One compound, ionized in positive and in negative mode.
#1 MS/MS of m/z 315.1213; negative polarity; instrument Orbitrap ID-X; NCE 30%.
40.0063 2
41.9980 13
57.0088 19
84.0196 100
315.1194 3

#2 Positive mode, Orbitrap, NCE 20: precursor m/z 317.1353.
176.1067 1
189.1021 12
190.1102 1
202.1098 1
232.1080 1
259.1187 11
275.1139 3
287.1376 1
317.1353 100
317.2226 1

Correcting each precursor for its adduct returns 316.1286 from 315.1213 as [M-H]-, 316.1280 from 317.1353 as [M+H]+.
{"formula": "C14H16N6O3", "fragments": "from the [M-H]- precursor, 84.0196 C2H2N3O-; 41.9980 CNO-", "smiles": "C1COCCN1c1ccc(C=NNC(=O)c2nonc2N)cc1"}
